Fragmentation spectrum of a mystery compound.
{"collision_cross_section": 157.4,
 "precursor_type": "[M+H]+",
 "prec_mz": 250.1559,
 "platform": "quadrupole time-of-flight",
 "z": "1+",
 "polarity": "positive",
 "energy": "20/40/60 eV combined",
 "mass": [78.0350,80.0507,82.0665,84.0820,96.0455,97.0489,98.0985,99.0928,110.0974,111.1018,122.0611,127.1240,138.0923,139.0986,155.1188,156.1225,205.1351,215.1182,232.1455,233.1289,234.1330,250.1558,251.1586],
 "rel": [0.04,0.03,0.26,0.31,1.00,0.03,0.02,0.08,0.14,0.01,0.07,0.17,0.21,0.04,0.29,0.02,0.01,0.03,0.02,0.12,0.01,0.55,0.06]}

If [M+H]+ is correct, the neutral compound is 250.1559 - 1.0073 = 249.1486 Da.
Only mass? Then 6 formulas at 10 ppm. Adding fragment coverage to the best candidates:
C10H20FN3O3 -1.0 ppm, 46%
C13H19N3O2 +3.6 ppm, 93%
C8H20ClN7 +7.0 ppm, 49%
Peak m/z 96.0455 is consistent with C5H6NO+, a subformula of C13H19N3O2 but not of C8H20ClN7.
Preferred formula C13H19N3O2 -- +3.6 ppm, RDBE 6, strongest fragment support.
My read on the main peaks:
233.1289 C13H17N2O2+, loss of ammonia (H3N)
155.1188 C8H15N2O+, loss of C5H5NO
138.0923 C8H12NO+, loss of C5H8N2O
127.1240 C7H15N2+, loss of C6H5NO2
110.0974 C7H12N+, loss of C6H8N2O2
99.0928 C5H11N2+, loss of C8H9NO2
96.0455 C5H6NO+, loss of C8H14N2O
84.0820 C5H10N+, loss of C8H10N2O2; tetrahydropyridinium (piperidine type)
82.0665 C5H8N+, loss of C8H12N2O2
Product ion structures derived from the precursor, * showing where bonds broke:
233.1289 *C1CCCN(C(=O)C(C)Oc2cccnc2)C1
155.1188 *C(C)C(=O)N1CCCC(N)C1
138.0923 *C1CCCN(C(=O)C(*)C)C1
99.0928 *N1CCCC(N)C1
Note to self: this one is CC(Oc1cccnc1)C(=O)N1CCCC(N)C1, C13H19N3O2.
